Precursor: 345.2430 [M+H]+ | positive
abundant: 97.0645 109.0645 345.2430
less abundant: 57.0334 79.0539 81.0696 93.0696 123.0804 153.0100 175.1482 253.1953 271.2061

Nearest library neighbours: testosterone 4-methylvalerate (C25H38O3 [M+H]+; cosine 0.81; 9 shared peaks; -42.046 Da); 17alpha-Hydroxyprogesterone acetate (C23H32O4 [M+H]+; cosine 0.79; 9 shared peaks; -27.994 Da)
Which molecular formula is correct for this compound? C22H32O3
Chemical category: Steroids and steroid derivatives / Steroid esters
Can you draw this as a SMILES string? CCC(=O)OC1CCC2C3CCC4=CC(=O)CCC4(C)C3CCC12C
Proposed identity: testosterone propionate
Which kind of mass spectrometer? Orbitrap ID-X
Collision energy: merged NCE 20/30/60
